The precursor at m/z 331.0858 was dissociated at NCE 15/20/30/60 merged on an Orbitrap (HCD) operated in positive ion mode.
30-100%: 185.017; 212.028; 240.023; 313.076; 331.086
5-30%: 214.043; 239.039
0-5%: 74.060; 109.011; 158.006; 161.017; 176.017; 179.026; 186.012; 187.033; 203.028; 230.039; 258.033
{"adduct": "[M+H]+", "formula": "C15H14N4O3S", "smiles": "O=C(NC(CO)CO)c1nccnc1-c1nc2ccccc2s1"}
